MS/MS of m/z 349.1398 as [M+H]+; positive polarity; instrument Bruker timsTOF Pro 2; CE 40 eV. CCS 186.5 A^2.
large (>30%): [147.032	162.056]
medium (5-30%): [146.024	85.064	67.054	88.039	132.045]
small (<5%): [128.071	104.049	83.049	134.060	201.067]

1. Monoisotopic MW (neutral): 348.1321
2. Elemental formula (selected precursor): C17H21N2O6+
3. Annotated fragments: 162.056 C9H8NO2+, 147.032 C8H5NO2+, 146.024 C8H4NO2+
4. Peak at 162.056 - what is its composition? C9H8NO2+
5. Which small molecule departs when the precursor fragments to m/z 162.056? C8H13NO4
6. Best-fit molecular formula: C17H20N2O6
7. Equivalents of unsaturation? 9
8. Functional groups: carboxylic acid; amide; methoxy; nitrile; benzene ring
9. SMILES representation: C(C(=O)O)N(C(=O)COc1ccc(C#N)cc1OC)C1CCOCC1
